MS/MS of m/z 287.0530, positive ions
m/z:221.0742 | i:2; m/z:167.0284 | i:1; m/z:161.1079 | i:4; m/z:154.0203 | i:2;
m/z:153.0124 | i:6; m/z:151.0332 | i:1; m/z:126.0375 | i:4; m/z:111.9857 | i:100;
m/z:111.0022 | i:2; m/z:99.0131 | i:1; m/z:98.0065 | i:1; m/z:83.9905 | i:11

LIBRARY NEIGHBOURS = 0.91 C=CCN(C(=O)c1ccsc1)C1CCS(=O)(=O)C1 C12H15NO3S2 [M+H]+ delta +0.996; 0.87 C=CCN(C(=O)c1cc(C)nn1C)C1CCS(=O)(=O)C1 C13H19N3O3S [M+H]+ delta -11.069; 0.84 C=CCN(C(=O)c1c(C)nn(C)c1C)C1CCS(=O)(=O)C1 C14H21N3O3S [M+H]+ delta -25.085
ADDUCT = [M+H]+
FORMULA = C11H14N2O3S2
PRECURSOR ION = C11H15N2O3S2+
FRAGMENTS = 153.0124 C6H5N2OS+; 126.0375 C6H8NS+; 111.9857 C4H2NOS+; 83.9905 C3H2NS+
SMILES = C=CCN(C(=O)c1cscn1)C1CCS(=O)(=O)C1
INSTRUMENT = Bruker timsTOF Pro 2
COLLISION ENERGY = 40 eV
